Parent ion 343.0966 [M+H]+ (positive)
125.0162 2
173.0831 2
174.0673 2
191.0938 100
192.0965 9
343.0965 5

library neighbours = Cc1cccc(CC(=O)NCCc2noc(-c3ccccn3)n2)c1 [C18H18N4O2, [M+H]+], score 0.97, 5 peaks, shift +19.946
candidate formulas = C10H20ClF4N2O2P (+1.8 ppm), C17H15ClN4O2 (+2.8 ppm), C23H10N4 (-3.6 ppm), C15H16F6S (+4.8 ppm), C14H21ClF2O3S (+7.4 ppm); 101 CHNOPSFCl formulas within 10 ppm
formula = C17H15ClN4O2
precursor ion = C17H16ClN4O2+
groups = amide; benzene ring; pyridine; aryl chloride
smiles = O=C(Cc1ccccc1Cl)NCCc1noc(-c2ccccn2)n1
instrument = Bruker timsTOF Pro 2
collision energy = 20 eV
ccs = 169.0
